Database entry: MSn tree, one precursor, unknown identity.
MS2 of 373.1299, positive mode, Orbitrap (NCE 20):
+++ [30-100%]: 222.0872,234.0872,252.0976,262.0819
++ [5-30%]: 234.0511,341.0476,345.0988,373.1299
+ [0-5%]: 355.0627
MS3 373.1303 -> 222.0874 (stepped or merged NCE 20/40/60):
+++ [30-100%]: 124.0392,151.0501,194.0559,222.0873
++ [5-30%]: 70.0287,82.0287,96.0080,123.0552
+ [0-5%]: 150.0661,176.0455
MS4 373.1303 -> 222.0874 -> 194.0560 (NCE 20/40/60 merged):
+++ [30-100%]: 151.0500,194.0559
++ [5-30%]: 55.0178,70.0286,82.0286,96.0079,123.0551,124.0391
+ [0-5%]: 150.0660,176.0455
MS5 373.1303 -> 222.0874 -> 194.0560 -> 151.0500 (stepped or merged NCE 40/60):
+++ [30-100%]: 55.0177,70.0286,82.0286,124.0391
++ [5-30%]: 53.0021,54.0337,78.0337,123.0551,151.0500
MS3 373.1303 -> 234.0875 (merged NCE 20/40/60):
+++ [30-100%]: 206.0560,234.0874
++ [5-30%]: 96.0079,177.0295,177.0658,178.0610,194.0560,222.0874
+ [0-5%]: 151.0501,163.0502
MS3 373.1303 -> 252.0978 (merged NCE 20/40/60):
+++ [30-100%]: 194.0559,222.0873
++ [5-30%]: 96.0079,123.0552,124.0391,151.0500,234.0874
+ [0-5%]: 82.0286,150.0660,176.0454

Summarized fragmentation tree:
C18H18FN4O4+ -(C8H6FNO)-> C10H12N3O3+ -(C2H4)-> C8H8N3O3+ -(CHNO)-> C7H7N2O2+
C18H18FN4O4+ -(C7H6FNO)-> C11H12N3O3+
Which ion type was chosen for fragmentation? [M+H]+. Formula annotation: C18H17FN4O4. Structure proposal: CCOc1ccnc2c1c(=O)n(CC(=O)Nc1ccccc1F)c(=O)n2C.
